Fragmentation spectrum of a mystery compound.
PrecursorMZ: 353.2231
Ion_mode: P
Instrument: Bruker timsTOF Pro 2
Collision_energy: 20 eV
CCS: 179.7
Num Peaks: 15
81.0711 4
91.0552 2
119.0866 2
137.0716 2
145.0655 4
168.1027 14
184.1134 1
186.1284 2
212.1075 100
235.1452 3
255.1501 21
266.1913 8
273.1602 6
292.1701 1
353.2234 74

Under [M+H]+, neutral M equals 353.2231 - 1.0073 = 352.2158 Da.
Filtering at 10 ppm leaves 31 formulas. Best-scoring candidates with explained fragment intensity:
C13H30FN6O2P +1.8 ppm, 93%
C22H28N2O2 +2.1 ppm, 95%
C12H26F2N8O2 +3.3 ppm, 93%
C17H29ClN6 +4.5 ppm, 80%
Tied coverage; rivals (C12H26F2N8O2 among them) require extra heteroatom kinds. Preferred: C22H28N2O2, +2.1 ppm, RDBE 10.
What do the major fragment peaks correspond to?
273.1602 C16H21N2O2+, loss of C6H8
255.1501 C16H19N2O+, loss of C6H10O
212.1075 C14H14NO+, loss of C8H15NO
168.1027 C9H14NO2+, loss of C13H15N
81.0711 C6H9+, loss of C16H20N2O2
Thus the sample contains 6-[1-(1-phenylpropan-2-yl)-1H-pyrrole-2-carbonyl]-9-oxa-6-azaspiro[4.5]decane (C22H28N2O2), drawn as CC(Cc1ccccc1)n1cccc1C(=O)N1CCOCC12CCCC2.
